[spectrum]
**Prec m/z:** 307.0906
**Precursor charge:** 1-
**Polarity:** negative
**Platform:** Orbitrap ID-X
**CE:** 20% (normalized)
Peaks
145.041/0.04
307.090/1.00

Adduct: [M-H]-
Neutral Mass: 308.0983
Candidate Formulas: C8H14F2N8OS (-0.2 ppm), C17H18ClFO2 (-0.2 ppm), C10H20N4O3S2 (+0.6 ppm), C18H16N2OS (-1.5 ppm); 26 CHNOPSFCl formulas within 5 ppm
Formula: C18H16N2OS
Name: INH1
Smiles: c1cc(C)cc(C)c1-c1csc(NC(=O)c2ccccc2)n1
